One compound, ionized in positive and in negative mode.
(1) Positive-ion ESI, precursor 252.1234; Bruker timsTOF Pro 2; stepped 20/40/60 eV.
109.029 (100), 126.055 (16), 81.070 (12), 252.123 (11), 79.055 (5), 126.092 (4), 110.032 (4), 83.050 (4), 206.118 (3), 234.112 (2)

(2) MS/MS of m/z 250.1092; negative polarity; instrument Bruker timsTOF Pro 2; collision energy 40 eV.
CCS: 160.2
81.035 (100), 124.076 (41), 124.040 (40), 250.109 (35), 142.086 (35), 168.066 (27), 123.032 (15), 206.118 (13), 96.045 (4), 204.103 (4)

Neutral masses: 251.1161 from 252.1234 as [M+H]+; 251.1165 from 250.1092 as [M-H]-.
formula	C13H17NO4
fragments	from the [M-H]- precursor, 168.066 C8H10NO3-; 142.086 C7H12NO2-; 124.076 C7H10NO-; 124.040 C6H6NO2-; 81.035 C5H5O-
name	4-(2-methylfuran-3-amido)cyclohexane-1-carboxylic acid
smiles	C1CC(NC(=O)c2ccoc2C)CCC1C(=O)O
